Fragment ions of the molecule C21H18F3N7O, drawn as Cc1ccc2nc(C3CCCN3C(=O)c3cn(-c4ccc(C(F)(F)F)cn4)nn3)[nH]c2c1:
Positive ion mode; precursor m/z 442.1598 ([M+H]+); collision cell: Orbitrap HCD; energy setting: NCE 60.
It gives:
mz,intensity,formula
70.0649,56,C4H8N+
133.0759,92,C8H9N2+
145.0758,18,C9H9N2+
164.0318,66,
170.0839,57,
171.0788,11,
172.0995,18,
173.1074,9,C11H13N2+
183.0919,19,C12H11N2+
185.1074,100,C12H13N2+
187.0478,12,
213.0273,37,
